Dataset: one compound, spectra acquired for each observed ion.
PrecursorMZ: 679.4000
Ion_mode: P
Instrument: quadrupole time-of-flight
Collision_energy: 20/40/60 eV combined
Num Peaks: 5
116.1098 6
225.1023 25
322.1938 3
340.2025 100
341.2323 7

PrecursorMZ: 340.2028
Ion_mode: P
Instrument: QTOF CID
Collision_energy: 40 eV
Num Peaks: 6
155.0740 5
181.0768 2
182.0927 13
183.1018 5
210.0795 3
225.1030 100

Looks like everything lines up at 339.1964 from 679.4000 as [2M+H]+; 339.1955 from 340.2028 as [M+H]+ neutral.
Formula	C20H25N3O2
Fragments	from the [M+H]+ precursor, 225.1030 C14H13N2O+, 210.0795 C13H10N2O+, 155.0740 C11H9N+
Smiles	CC(NC(=O)N(C)CC1(CO)CC1)c1ccc(-c2ccncc2)cc1
Name	3-{[1-(hydroxymethyl)cyclopropyl]methyl}-3-methyl-1-{1-[4-(pyridin-4-yl)phenyl]ethyl}urea
